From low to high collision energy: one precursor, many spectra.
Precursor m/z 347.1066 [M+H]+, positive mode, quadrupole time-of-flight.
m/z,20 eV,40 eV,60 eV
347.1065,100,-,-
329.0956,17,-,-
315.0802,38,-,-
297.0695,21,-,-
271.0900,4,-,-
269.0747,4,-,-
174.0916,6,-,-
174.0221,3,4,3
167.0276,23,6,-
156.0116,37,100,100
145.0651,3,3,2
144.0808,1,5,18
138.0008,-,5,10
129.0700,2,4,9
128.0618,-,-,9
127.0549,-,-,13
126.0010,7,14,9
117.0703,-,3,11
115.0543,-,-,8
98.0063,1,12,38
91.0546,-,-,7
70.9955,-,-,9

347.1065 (C17H19N2O4S+) rules the low-energy spectrum, and 156.0116 (C6H6NO2S+) rules the high-energy one.
1. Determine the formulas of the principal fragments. 329.0956 C17H17N2O3S+; 315.0802 C16H15N2O3S+; 297.0695 C16H13N2O2S+; 167.0276 C7H7N2OS+; 156.0116 C6H6NO2S+; 144.0808 C10H10N+; 138.0008 C6H4NOS+; 127.0549 C10H7+
2. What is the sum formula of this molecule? C17H18N2O4S
3. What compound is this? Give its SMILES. C1C(c2ccccc2)C(C(=O)O)CN1C(=O)c1csc(COC)n1
